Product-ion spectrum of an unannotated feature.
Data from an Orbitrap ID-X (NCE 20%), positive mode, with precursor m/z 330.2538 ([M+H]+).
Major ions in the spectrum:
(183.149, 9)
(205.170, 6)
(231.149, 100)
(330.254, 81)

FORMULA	C20H31N3O
GROUPS	tertiary amine; urea; benzene ring; pyrrolidine
SMILES	O=C(NCCCN1CCC(c2ccccc2)C1)NC1CCCCC1
NAME	1-cyclohexyl-3-[3-(3-phenylpyrrolidin-1-yl)propyl]urea
